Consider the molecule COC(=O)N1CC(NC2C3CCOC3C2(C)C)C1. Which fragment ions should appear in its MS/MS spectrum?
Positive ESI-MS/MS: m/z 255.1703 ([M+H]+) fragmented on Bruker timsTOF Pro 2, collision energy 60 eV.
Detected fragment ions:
(67.054 41)|(77.039 600)|(79.055 551)|(80.051 64)|(81.071 80)|(83.050 144)|(91.055 999)|(93.070 112)|(94.066 101)|(95.049 58)|(95.086 88)|(97.065 66)|(105.070 275)|(107.050 78)|(120.081 52)|(122.096 42)
Ion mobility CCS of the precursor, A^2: 162.9
